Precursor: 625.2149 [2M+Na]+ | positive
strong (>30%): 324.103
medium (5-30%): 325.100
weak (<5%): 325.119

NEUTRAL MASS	301.1114
FORMULA	C17H16FNO3
PRECURSOR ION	C34H32F2N2NaO6+
RDBE	10
INSTRUMENT	Bruker timsTOF Pro 2
COLLISION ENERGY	40 eV
CCS	243.9
